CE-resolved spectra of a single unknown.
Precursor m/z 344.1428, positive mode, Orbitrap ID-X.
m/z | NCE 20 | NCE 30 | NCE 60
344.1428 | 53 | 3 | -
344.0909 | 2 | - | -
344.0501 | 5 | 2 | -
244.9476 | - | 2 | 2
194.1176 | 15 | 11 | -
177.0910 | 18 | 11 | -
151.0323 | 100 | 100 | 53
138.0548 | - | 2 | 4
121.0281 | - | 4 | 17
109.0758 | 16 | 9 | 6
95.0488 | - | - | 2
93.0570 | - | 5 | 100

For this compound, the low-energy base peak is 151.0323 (C7H7N2S+) and the high-energy base peak is 93.0570 (C6H7N+).
Q: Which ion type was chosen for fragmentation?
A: [M+H]+
Q: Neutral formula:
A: C18H21N3O2S
Q: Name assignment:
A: N-(4-isobutoxybenzoyl)-N'-(3-pyridinylmethyl)thiourea
Q: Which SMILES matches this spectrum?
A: CC(C)COc1ccc(C(=O)NC(=S)NCc2cccnc2)cc1
